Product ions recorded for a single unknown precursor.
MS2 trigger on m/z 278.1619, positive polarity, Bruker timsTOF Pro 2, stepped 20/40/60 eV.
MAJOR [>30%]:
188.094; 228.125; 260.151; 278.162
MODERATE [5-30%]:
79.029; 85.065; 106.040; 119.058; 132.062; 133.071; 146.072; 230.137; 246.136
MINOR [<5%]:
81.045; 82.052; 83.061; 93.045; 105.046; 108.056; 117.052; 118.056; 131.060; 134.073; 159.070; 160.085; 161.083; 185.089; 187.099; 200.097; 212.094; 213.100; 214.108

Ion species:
[M+H]+
State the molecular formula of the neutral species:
C13H19N5O2
In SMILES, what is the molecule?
COCC(C)(O)CNc1ccc(-n2ccc(C)n2)nn1
